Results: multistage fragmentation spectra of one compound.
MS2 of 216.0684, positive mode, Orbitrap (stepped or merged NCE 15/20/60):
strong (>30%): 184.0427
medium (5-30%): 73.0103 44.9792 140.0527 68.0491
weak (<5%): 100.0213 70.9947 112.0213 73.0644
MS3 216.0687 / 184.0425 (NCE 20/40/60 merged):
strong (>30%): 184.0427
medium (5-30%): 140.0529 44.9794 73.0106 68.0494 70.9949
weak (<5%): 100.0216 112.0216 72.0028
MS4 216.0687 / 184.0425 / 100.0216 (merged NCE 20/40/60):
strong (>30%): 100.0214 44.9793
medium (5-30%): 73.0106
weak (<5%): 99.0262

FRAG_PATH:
C9H14NO3S+, minus CH4O gives C8H10NO2S+, minus C4H4O2 gives C4H6NS+
1. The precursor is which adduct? [M+H]+
2. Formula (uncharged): C9H13NO3S
3. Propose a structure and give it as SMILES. COC(C)(C)c1nc(C)c(C(=O)O)s1
4. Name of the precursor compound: 2-(2-methoxypropan-2-yl)-4-methyl-1,3-thiazole-5-carboxylic acid
